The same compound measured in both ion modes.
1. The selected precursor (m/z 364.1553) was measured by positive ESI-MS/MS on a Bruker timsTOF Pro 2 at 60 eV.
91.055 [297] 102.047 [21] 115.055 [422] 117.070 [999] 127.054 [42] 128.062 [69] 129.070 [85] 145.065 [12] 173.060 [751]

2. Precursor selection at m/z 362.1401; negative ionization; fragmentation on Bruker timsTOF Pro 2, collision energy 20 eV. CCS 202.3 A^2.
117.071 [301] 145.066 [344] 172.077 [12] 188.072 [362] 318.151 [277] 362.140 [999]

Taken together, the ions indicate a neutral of 363.1480 from 364.1553 as [M+H]+; 363.1474 from 362.1401 as [M-H]-.
Q: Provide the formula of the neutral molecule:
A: C22H21NO4
Q: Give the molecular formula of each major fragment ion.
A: from the [M+H]+ precursor, 173.060 C11H9O2+, 129.070 C10H9+, 117.070 C9H9+, 115.055 C9H7+, 91.055 C7H7+
Q: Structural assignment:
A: c1cccc(C2CN(C(=O)c3cc4cc(C)c(C)cc4o3)CC2C(=O)O)c1
Q: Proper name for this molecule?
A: (3S,4R)-1-(5,6-dimethyl-1-benzofuran-2-carbonyl)-4-phenylpyrrolidine-3-carboxylic acid
